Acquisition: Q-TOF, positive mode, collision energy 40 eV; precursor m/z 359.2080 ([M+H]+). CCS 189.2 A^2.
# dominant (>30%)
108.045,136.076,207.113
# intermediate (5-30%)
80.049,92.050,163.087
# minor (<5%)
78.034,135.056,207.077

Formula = C19H26N4O3
Smiles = CC1Cc2c(C(=O)NCc3cccnc3OCC)nn(CC)c2C(C)O1
